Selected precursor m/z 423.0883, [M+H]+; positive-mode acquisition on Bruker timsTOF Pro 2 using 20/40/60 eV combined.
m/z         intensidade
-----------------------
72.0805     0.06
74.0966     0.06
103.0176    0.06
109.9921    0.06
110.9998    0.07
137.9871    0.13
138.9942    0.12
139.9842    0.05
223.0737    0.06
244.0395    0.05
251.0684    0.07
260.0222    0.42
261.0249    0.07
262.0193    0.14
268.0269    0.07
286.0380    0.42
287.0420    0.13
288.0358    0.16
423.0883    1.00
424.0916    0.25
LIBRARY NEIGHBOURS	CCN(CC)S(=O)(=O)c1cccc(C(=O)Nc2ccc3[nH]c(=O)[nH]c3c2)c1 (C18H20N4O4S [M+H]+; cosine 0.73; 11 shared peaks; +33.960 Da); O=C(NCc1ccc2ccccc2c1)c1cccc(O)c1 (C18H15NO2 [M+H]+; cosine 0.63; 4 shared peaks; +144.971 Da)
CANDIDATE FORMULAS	C18H19ClN4O4S (-1.3 ppm), C17H17F3O9 (-3.4 ppm), C21H15ClN4O4 (+6.7 ppm), C14H15N8O6P (-9.9 ppm); 285 CHNOPSFCl formulas within 10 ppm
FORMULA	C18H19ClN4O4S
FRAGMENTS	286.0380 C14H9ClN3O2+; 268.0269 C14H7ClN3O+; 138.9942 C7H4ClO+; 110.9998 C6H4Cl+; 72.0805 C4H10N+
SMILES	CCN(CC)S(=O)(=O)c1cc(C(=O)Nc2ccc3[nH]c(=O)[nH]c3c2)ccc1Cl
